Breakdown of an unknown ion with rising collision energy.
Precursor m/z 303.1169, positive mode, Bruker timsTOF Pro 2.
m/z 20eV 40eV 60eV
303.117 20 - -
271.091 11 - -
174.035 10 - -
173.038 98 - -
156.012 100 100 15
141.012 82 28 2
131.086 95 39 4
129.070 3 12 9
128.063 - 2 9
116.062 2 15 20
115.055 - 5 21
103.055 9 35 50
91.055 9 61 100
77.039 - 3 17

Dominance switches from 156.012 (C6H6NO2S+) to 91.055 (C7H7+) across the collision energy range.
Question: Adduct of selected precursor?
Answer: [M+H]+
Question: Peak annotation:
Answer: 271.091 C15H15N2OS+, 156.012 C6H6NO2S+, 141.012 C5H5N2OS+, 131.086 C10H11+, 129.070 C10H9+, 116.062 C9H8+, 115.055 C9H7+, 103.055 C8H7+
Question: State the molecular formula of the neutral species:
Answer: C16H18N2O2S
Question: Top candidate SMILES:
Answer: COCc1nc(C(=O)NCC2(c3ccccc3)CC2)cs1
